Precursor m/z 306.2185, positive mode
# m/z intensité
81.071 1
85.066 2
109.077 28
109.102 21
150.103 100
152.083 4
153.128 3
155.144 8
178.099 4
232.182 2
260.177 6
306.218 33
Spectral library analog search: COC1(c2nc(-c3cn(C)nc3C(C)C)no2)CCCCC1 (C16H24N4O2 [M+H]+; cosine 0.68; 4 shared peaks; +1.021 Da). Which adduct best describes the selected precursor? [M+H]+. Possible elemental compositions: C15H32NO3P (-2.5 ppm), C17H27N3O2 (+2.9 ppm), C10H24FN9O (+8.0 ppm), C14H31N3O2S (-8.1 ppm), C12H25F2N7 (-8.9 ppm); 9 CHNOPSFCl formulas within 10 ppm. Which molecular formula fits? C17H27N3O2. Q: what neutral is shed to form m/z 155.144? C7H9N3O. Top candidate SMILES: CCOC1CC(N(C)C(=O)c2ccnc(C)n2)C1(CC)CC. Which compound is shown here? N-(3-ethoxy-2,2-diethylcyclobutyl)-N,2-dimethylpyrimidine-4-carboxamide. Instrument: Bruker timsTOF Pro 2. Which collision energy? 20 eV. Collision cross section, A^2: 183.7.
